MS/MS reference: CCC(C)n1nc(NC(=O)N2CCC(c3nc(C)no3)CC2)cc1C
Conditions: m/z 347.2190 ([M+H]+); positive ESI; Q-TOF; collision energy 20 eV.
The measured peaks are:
180.114 100
168.113 28
124.051 7
347.219 7
194.093 3
CCS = 192.7
